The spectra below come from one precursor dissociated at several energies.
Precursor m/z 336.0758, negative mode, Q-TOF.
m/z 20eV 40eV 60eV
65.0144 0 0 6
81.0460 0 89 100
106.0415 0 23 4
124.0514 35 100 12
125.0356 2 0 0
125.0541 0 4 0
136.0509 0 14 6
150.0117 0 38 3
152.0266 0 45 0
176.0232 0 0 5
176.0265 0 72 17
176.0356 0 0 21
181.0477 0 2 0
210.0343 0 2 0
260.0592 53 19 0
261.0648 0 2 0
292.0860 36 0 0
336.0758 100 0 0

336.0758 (C15H15ClN3O4-) is most intense at low collision energy but is overtaken by 81.0460 (C4H5N2-) at high collision energy.
Question: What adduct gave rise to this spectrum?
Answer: [M-H]-
Question: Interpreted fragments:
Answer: 292.0860 C14H15ClN3O2-, 260.0592 C13H11ClN3O-, 152.0266 C8H7ClN-, 150.0117 C8H5ClN-, 136.0509 C6H6N3O-, 124.0514 C5H6N3O-, 106.0415 C5H4N3-, 81.0460 C4H5N2-
Question: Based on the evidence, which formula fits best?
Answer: C15H16ClN3O4
Question: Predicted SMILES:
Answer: Cc1[nH]nc(C(=O)NCC(OC)c2cccc(Cl)c2)c1C(=O)O
Question: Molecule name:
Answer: 3-{[2-(3-chlorophenyl)-2-methoxyethyl]carbamoyl}-5-methyl-1H-pyrazole-4-carboxylic acid
